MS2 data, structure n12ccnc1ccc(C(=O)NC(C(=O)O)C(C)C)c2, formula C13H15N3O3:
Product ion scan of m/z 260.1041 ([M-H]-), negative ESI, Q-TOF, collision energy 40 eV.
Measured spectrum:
ABUNDANT, above 30% of base peak at m/z 147.0561 [C8H7N2O-] 117.0455 [C7H5N2-].
LESS ABUNDANT, 5-30% at m/z 146.0477 [C8H6N2O-] 119.0607 [C7H7N2-].
LOW ABUNDANCE, below 5% at m/z 173.0585.
Ion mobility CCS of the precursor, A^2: 163.9
